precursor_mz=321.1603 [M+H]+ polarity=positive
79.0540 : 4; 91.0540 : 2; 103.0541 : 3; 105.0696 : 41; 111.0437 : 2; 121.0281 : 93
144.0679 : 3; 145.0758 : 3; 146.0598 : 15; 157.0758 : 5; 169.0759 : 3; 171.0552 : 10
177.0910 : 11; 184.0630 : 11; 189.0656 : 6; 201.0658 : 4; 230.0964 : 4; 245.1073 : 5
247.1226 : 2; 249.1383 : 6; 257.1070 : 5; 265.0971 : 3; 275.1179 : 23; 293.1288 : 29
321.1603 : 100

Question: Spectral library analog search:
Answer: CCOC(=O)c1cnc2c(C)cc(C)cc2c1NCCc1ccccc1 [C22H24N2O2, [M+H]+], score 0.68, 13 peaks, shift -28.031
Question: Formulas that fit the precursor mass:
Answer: C15H23F3N2S (-1.2 ppm), C20H20N2O2 (+1.7 ppm), C9H23ClF2N6O2 (-2.8 ppm); 20 CHNOPSFCl formulas within 5 ppm
Question: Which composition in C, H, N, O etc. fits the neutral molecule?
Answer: C20H20N2O2
Question: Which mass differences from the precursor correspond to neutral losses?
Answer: C2H4 (ethylene) to 293.1288
Question: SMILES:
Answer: CC(C)COc1ccc(C(=O)Nc2cccc3ncccc23)cc1
Question: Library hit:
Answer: 4-isobutoxy-N-(5-quinolinyl)benzamide
Question: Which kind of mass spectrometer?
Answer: Orbitrap ID-X
Question: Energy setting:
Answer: stepped or merged NCE 20/45/60
